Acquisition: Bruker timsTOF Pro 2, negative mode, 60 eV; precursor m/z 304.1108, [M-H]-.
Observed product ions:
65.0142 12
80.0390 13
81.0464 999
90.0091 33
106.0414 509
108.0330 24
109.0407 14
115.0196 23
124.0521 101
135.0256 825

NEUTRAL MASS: 305.1176
PRECURSOR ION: C15H15FN3O3-
FRAGMENTS: 135.0256 C8H4FO-, 124.0521 C5H6N3O-, 106.0414 C5H4N3-, 90.0091 C4N3-
FORMULA: C15H16FN3O3
RDBE: 9
GROUPS: ester; amide; methoxy; benzene ring; pyrazole; aryl fluoride
SMILES: COC(=O)C(CNC(=O)c1cn[nH]c1C)c1ccc(F)cc1
NAME: methyl 2-(4-fluorophenyl)-3-[(5-methyl-1H-pyrazol-4-yl)formamido]propanoate
